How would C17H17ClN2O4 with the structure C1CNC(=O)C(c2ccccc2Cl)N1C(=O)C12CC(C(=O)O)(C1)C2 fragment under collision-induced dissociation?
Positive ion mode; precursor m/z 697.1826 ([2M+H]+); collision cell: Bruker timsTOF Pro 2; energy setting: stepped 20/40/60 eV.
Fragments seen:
**STRONG [>30%]** 349.0958 [C17H18ClN2O4+]
**MEDIUM [5-30%]** 111.0447 [C6H7O2+], 164.0703 [C9H10NO2+], 182.0858, 237.0851 [C11H13N2O4+], 321.0993 [C16H18ClN2O3+]
CCS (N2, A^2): 257.6
